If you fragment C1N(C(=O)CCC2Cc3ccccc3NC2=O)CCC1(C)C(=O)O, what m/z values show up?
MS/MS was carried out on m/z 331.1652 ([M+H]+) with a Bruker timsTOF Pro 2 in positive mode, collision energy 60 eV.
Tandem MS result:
DOMINANT | 132.0455; 146.0611
INTERMEDIATE | 174.0920; 128.0512; 130.0661; 146.0977; 158.0609; 118.0659; 104.0504
MINOR | 84.0818; 77.0399; 156.0814; 117.0578; 132.0819; 106.0658
Ion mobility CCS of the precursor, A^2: 177.8
